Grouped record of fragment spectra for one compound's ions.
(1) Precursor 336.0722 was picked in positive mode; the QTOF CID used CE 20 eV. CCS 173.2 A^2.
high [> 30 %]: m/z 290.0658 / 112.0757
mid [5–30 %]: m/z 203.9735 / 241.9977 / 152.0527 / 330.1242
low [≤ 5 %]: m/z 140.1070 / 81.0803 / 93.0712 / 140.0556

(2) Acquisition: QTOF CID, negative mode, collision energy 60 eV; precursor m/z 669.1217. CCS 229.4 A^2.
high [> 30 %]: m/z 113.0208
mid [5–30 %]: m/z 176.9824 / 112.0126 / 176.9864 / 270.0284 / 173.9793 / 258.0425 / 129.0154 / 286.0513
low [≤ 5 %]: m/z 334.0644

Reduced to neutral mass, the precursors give 335.0649 from 336.0722 as [M+H]+, 335.0645 from 669.1217 as [2M-H]-.
- Molecular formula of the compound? C13H15F2NO5S
- Which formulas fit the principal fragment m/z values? from the [M+H]+ precursor, 290.0658 C12H14F2NO3S+, 112.0757 C6H10NO+
- Annotation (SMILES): COCC1(C(=O)O)CCCN1S(=O)(=O)c1cccc(F)c1F
